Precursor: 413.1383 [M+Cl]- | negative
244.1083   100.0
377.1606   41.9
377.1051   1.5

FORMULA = C21H22N4O3
FRAGMENTS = 377.1606 C21H21N4O3-, 244.1083 C13H14N3O2-
NEUTRAL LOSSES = ClH (hydrogen chloride) to 377.1606
GROUPS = amide; methoxy; nitrile; benzene ring; pyridine
SMILES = CCOc1ncc(C)c2c1C(c1ccc(C#N)cc1OC)C(C(N)=O)=C(C)N2
NAME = Finerenone
INSTRUMENT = Orbitrap ID-X
COLLISION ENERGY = NCE 15%
